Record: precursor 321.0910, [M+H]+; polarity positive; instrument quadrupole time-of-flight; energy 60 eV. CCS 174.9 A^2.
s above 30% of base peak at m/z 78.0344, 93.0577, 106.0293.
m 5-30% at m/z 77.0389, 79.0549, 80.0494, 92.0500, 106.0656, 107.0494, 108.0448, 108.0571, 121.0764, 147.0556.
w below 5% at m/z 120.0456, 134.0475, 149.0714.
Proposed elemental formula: C15H16N2O4S. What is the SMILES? Cc1ccc(C2CS(=O)(=O)CCN2C(=O)c2cccnc2)o1. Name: 3-(5-methylfuran-2-yl)-4-(pyridine-3-carbonyl)-1lambda6-thiomorpholine-1,1-dione.
